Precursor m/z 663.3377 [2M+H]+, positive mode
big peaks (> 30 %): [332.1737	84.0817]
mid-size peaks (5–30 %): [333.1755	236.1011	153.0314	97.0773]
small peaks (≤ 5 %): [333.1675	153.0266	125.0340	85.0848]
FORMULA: C16H21N5O3
FRAGMENTS: 153.0314 C6H5N2O3+; 97.0773 C5H9N2+; 84.0817 C5H10N+
DIAGNOSTIC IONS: 84.0817 = tetrahydropyridinium (piperidine type)
NAME: 1-{2-[3-(2-ethyl-1H-imidazol-1-yl)piperidin-1-yl]-2-oxoethyl}-1,2,3,4-tetrahydropyrimidine-2,4-dione
SMILES: c1cc(=O)[nH]c(=O)n1CC(=O)N1CCCC(n2ccnc2CC)C1
INSTRUMENT: Bruker timsTOF Pro 2
COLLISION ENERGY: 60 eV
CCS: 233.2
